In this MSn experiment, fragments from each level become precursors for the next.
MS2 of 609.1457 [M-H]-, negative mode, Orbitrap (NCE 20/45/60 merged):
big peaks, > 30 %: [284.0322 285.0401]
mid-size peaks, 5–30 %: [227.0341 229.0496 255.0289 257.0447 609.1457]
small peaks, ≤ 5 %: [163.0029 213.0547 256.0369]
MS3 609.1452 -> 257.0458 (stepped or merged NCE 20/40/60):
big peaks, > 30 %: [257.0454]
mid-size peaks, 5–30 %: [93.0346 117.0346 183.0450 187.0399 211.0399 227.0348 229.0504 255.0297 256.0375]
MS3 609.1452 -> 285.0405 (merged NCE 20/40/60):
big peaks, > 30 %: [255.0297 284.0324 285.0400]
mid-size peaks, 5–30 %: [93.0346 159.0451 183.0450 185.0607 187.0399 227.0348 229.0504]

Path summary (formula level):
C27H29O16- -(C13H20O11)-> C14H9O5-
C27H29O16- -(C12H20O10)-> C15H9O6-
formula	C27H30O16
class	Phenylpropanoids and polyketides / Flavonoids
smiles	O=c1c(OC2OC(COC3OC(CO)C(O)C(O)C3O)C(O)C(O)C2O)c(-c2ccc(O)cc2)oc2cc(O)cc(O)c12
name	Kaempferol 3-O-gentiobioside
reported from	Senna alata, Tribulus terrestris, Meconopsis horridula, among others
